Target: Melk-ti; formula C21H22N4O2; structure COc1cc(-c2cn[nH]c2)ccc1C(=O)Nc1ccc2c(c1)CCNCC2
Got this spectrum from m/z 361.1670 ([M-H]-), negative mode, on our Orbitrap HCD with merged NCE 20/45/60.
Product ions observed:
130.053  228 C8H6N2-; 147.045  69; 157.040  35 C9H5N2O-; 158.048  146 C9H6N2O-; 173.071  49 C10H9N2O-; 183.019  27 C10H3N2O2-; 185.035  147 C10H5N2O2-; 345.134  190 C20H17N4O2-; 346.142  326 C20H18N4O2-; 361.165  1000 C21H21N4O2-
